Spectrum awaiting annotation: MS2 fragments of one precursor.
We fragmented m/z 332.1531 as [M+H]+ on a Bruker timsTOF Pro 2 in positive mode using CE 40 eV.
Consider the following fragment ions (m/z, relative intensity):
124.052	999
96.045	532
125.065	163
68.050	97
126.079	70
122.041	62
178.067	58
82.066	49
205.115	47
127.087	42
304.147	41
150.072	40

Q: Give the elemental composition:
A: C16H18FN5O2
Q: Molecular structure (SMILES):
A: CN(C(=O)Cc1cnnn1C)C1CCN(c2ccccc2F)C1=O
